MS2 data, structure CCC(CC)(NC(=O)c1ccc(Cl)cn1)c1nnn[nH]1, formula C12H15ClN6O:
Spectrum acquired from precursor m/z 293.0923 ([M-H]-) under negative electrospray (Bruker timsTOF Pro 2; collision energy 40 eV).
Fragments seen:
large (>30%): m/z 109.077, 137.083 [C6H9N4-], 155.002 [C6H4ClN2O-]
CCS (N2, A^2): 171.7
